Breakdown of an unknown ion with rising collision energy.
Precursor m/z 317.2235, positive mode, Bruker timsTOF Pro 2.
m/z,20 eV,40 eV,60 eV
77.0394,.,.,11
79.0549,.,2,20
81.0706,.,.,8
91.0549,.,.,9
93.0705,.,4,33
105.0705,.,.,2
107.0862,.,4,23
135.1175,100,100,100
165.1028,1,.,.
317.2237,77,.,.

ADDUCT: [M+H]+
FORMULA: C19H28N2O2
SMILES: N#CCCN(C(=O)C1CCCOC1)C12CC3CC(CC(C3)C1)C2
NAME: N-(adamantan-1-yl)-N-(2-cyanoethyl)oxane-3-carboxamide
